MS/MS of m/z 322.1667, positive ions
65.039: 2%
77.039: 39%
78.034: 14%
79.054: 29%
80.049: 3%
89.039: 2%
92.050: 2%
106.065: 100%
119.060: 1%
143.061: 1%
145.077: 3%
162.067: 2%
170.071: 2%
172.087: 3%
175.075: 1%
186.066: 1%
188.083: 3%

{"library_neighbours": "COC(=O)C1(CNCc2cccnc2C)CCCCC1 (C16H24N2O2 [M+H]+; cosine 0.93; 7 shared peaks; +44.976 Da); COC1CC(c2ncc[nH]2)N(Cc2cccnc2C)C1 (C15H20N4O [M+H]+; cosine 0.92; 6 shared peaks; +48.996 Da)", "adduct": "[M+H]+", "formula": "C18H19N5O", "fragments": "106.065 C7H8N+, 78.034 C5H4N+, 77.039 C6H5+", "smiles": "Cc1cnn(-c2ccc(C(N)=O)cc2NCc2cccnc2C)c1", "instrument": "Bruker timsTOF Pro 2", "collision_energy": "60 eV", "ccs": "178.2"}
